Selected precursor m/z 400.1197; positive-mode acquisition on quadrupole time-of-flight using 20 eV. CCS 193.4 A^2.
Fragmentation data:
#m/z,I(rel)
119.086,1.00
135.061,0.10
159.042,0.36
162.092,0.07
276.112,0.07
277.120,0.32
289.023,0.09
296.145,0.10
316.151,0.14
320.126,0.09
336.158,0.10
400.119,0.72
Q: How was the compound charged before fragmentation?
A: [M+H]+
Q: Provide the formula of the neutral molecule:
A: C19H20F3NO3S
Q: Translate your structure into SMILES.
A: Cc1ccccc1CCNC(=O)CS(=O)(=O)Cc1ccc(C(F)(F)F)cc1
